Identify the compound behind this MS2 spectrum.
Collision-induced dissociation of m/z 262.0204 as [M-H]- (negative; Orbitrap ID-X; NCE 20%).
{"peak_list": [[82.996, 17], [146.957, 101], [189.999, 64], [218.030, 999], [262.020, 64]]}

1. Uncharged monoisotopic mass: 263.0286
2. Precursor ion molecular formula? C9H12NO4S2-
3. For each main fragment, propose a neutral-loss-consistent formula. 218.030 C8H12NO2S2-, 189.999 C6H8NO2S2-, 146.957 C4H3O2S2-
4. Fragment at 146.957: C4H3O2S2-
5. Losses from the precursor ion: CO2 (carbon dioxide) to 218.030
6. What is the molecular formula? C9H13NO4S2
7. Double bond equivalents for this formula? 4
8. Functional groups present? carboxylic acid; sulfonamide; thiophene
9. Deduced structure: CCN(CC)S(=O)(=O)c1csc(C(=O)O)c1
